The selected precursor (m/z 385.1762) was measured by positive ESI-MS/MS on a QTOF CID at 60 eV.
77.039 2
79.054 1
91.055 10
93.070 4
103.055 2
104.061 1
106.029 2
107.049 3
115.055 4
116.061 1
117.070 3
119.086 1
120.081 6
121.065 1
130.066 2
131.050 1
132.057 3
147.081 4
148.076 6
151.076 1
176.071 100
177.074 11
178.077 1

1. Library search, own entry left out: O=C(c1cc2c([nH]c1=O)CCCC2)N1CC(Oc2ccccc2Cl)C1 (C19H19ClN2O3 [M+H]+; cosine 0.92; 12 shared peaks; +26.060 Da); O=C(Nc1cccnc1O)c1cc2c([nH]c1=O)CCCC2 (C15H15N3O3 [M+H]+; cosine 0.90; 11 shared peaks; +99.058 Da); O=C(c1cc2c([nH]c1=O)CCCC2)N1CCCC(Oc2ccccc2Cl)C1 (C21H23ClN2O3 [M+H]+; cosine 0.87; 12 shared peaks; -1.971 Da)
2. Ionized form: [M+H]+
3. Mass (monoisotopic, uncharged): 384.1685
4. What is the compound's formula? C21H24N2O5
5. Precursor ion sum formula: C21H25N2O5+
6. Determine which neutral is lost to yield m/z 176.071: C11H15NO3
7. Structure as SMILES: COc1cccc(C(C)(CC(=O)O)NC(=O)c2cc3c([nH]c2=O)CCCC3)c1
